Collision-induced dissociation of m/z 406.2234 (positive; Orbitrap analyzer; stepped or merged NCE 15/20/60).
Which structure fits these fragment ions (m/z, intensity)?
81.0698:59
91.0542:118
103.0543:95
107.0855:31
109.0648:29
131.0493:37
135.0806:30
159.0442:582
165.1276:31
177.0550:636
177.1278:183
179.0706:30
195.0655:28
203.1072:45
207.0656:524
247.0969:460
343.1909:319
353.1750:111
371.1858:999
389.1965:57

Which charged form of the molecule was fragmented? [M+NH4]+
Possible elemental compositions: C14H26FN8O2P (-1.2 ppm), C22H28O6 (+2.5 ppm), C10H23F3N10O3 (-2.8 ppm), C16H21FN10O (+3.1 ppm), C16H29FN6S2 (+4.3 ppm); 43 CHNOPSFCl formulas within 5 ppm
What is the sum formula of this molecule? C22H28O6
Which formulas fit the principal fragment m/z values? 371.1858 C22H27O5+, 343.1909 C21H27O4+, 247.0969 C14H15O4+, 207.0656 C11H11O4+, 177.1278 C12H17O+, 177.0550 C10H9O3+, 159.0442 C10H7O2+, 91.0542 C7H7+
Can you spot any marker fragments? 91.0542 = benzyl/tropylium
Class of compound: Terpene lactones
Best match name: Mycophenolic acid IV
Give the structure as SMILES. COc1c(C)c2c(c(O)c1CC=C(C)CCC=C(C)CCC(=O)O)C(=O)OC2
